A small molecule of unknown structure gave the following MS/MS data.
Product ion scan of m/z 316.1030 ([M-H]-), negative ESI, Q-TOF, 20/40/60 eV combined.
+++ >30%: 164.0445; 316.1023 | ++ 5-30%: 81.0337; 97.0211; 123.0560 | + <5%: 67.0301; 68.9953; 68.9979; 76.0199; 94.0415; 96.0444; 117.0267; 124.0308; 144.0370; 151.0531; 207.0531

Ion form [M-H]-; neutral M computed as 316.1030 + 1.0073 = 317.1103.
47 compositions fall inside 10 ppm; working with C12H14F3N5O2 (+1.0 ppm; RDBE 7).
Identify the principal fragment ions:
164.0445 C5H5F3N3-, loss of C7H8N2O2
144.0370 C5H4F2N3-, loss of C7H9FN2O2
123.0560 C6H7N2O-, loss of C6H6F3N3O
81.0337 C5H5O-, loss of C7H8F3N5O
Bond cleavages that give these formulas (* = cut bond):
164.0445 *Nc1cnn(CC(F)(F)F)c1
123.0560 *NCc1c(C)noc1C
Pretty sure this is Cc1noc(C)c1CNC(=O)Nc1cnn(CC(F)(F)F)c1 - formula checks out as C12H14F3N5O2.
